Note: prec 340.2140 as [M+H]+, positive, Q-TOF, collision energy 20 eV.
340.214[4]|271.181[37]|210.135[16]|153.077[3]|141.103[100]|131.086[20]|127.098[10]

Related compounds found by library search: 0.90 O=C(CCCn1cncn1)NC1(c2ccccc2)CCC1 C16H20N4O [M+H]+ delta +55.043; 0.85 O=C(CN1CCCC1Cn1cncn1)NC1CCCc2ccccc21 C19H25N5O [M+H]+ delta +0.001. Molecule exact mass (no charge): 339.2059. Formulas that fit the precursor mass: C19H25N5O (+2.4 ppm), C13H27F2N5O3 (-4.3 ppm), C14H31FN3O3P (-5.8 ppm), C14H25F4N5 (+6.2 ppm), C15H31ClFN3O2 (-6.4 ppm); 21 CHNOPSFCl formulas within 10 ppm. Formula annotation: C19H25N5O. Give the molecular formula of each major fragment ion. 271.181 C17H23N2O+; 210.135 C9H16N5O+; 153.077 C6H9N4O+; 141.103 C7H13N2O+; 131.086 C10H11+; 127.098 C5H11N4+. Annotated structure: CC(Cn1cncn1)NC(=O)N(C1CC1)C1CCCc2ccccc21.
